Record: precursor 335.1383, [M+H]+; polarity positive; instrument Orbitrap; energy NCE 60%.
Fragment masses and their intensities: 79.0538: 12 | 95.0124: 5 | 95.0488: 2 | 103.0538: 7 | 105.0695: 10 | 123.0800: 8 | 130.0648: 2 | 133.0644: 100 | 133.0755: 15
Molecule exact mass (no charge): 334.1317
Which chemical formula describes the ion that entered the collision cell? C20H19N2O3+
Product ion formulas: 133.0644 C9H9O+, 105.0695 C8H9+, 103.0538 C8H7+, 95.0124 C5H3O2+, 79.0538 C6H7+
Looking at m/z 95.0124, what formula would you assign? C5H3O2+
Identify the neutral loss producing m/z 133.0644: C11H10N2O2
Suggest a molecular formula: C20H18N2O3
How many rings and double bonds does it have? 13
Which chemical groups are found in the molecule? amide, benzene ring, furan
Deduced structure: CCc1ccc(C(=O)Nc2cccc(NC(=O)c3ccco3)c2)cc1
